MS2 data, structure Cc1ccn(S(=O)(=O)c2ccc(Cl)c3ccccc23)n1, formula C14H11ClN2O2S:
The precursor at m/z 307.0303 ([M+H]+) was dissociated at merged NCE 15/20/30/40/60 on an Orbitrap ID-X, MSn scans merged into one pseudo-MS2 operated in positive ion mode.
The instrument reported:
> 30 %: [126.0463 [C10H6+], 149.0151, 189.0212, 224.9769 [C10H6ClO2S+]]
5–30 %: [74.0150, 76.0306, 114.0463, 115.0540, 116.0619, 143.0490, 144.0568, 161.0152 [C10H6Cl+], 177.0100, 179.0257]
≤ 5 %: [50.0150, 98.0149, 113.0385, 125.0385 [C10H5+], 307.0303 [C14H12ClN2O2S+]]
